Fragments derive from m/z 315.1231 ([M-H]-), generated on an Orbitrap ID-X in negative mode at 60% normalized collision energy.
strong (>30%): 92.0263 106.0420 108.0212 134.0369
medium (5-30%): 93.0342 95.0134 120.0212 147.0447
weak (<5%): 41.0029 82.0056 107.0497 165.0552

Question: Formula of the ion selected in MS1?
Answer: C18H19O5-
Question: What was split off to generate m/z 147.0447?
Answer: C9H12O3
Question: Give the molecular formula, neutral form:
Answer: C18H20O5
Question: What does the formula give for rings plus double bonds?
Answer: 9
Question: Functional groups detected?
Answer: ketone; phenol; methoxy; benzene ring
Question: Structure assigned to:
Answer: Loureirin B
Question: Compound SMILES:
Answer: COc1cc(OC)c(CCC(=O)c2ccc(O)cc2)c(OC)c1
Question: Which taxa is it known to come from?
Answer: Garcinia dulcis
